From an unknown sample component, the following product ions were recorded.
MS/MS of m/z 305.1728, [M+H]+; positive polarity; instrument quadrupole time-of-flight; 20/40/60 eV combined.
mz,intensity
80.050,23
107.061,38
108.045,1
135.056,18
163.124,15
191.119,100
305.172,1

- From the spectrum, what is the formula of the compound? C14H20N6O2
- Give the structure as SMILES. COc1nc(NC(=O)c2cnn(CC(C)C)c2C2CC2)n[nH]1
